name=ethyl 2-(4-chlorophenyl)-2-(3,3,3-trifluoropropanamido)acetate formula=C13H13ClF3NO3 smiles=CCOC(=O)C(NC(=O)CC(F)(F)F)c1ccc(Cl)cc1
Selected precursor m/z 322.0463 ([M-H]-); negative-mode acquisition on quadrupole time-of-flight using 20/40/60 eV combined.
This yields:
DOMINANT, >30%: 262.027 [C13H9ClNO3-]; 276.004 [C11H6ClF3NO2-]
INTERMEDIATE, 5-30%: 192.001; 208.988 [C9H4ClNO3-]; 210.012; 232.014 [C10H6ClF3N-]; 255.997 [C11H5ClF2NO2-]; 282.034 [C13H10ClFNO3-]
